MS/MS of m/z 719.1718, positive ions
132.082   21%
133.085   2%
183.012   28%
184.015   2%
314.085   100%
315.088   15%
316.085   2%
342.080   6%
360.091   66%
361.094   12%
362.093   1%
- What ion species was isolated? [2M+H]+
- From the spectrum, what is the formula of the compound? C18H17NO5S
- Can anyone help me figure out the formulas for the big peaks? 360.091 C18H18NO5S+; 342.080 C18H16NO4S+; 314.085 C17H16NO3S+; 183.012 C8H7O3S+; 132.082 C9H10N+
- Can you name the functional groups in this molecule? carboxylic acid, amide, sulfone, benzene ring
- Canonical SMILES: CS(=O)(=O)c1cccc(C(=O)N2Cc3ccccc3CC2C(=O)O)c1
- Instrument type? Bruker timsTOF Pro 2
- Collision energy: 40 eV
- Collision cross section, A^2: 255.4
